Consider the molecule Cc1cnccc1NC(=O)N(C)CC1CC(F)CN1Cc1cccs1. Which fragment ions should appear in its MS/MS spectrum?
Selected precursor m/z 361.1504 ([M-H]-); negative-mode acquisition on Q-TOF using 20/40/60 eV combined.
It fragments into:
strong (>30%): 107.0620 341.1445 361.1504
medium (5-30%): 82.9972
weak (<5%): 133.0414 164.0846
